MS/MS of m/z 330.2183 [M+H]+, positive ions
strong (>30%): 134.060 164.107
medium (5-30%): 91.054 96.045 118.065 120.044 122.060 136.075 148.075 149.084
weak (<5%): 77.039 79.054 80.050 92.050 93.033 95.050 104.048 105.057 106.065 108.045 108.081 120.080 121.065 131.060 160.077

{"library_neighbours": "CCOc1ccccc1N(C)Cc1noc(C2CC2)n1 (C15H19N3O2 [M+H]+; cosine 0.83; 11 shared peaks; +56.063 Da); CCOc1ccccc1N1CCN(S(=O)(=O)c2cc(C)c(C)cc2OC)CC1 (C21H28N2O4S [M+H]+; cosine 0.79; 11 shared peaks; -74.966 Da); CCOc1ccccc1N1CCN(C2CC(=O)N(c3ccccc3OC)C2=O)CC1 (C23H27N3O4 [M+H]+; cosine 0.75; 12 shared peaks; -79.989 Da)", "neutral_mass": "329.2103", "formula": "C19H27N3O2", "fragments": "164.107 C10H14NO+; 149.084 C9H11NO+; 136.075 C8H10NO+; 134.060 C8H8NO+; 96.045 C5H6NO+", "smiles": "c1cccc(N2CCN(Cc3c(CC)noc3C)CC2)c1OCC", "name": "1-(2-ethoxyphenyl)-4-[(3-ethyl-5-methyl-1,2-oxazol-4-yl)methyl]piperazine", "instrument": "Bruker timsTOF Pro 2", "collision_energy": "60 eV", "ccs": "184.9"}
